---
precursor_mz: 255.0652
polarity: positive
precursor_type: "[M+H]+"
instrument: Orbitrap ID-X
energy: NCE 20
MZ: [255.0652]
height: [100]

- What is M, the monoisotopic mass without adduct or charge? 254.0579
- Determine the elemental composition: C15H10O4
- Parent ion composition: C15H11O4+
